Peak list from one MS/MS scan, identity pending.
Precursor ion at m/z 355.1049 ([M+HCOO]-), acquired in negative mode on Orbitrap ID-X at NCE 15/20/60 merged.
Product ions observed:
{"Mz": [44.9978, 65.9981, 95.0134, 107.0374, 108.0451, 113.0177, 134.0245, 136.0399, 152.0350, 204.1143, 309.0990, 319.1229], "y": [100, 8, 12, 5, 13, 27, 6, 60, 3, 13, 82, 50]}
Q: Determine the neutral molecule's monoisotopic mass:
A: 310.1066
Q: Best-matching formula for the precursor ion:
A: C17H15N4O5-
Q: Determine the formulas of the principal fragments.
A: 309.0990 C16H13N4O3-, 136.0399 C7H6NO2-, 44.9978 CHO2-
Q: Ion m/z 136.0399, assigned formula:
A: C7H6NO2-
Q: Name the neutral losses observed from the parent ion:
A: CH2O2 (formic acid from the adduct) to 309.0990
Q: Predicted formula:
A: C16H14N4O3
Q: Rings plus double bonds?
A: 12
Q: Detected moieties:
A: urea, benzene ring, pyridine, pyrazole
Q: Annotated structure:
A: O=C(NCc1cnn2ccccc12)Nc1ccc2c(c1)OCO2
